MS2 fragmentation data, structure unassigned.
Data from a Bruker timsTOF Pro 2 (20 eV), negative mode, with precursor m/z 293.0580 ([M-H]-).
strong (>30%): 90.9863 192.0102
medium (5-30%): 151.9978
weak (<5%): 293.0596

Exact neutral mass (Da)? 294.0650. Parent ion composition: C11H12F3N2O2S-. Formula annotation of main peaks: 192.0102 C7H5F3NS-; 151.9978 C7H3FNS-. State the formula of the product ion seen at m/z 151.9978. C7H3FNS-. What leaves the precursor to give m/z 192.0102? C4H7NO2. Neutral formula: C11H13F3N2O2S. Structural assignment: CC(CO)NC(=O)CSc1ccc(C(F)(F)F)cn1. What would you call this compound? N-(1-hydroxypropan-2-yl)-2-{[5-(trifluoromethyl)pyridin-2-yl]sulfanyl}acetamide.
